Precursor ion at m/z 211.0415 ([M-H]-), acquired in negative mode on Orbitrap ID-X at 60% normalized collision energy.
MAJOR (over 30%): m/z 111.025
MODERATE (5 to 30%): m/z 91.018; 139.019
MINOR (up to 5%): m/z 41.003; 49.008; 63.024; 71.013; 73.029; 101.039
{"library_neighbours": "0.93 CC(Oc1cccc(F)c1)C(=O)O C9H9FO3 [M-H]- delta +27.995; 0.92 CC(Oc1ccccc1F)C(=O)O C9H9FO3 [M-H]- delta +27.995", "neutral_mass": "212.0485", "formula": "C10H9FO4", "fragments": "139.019 C10H3O-; 111.025 C6H4FO-; 91.018 C6H3O-", "smiles": "O=C(O)C1CC(O)c2cc(F)ccc2O1"}
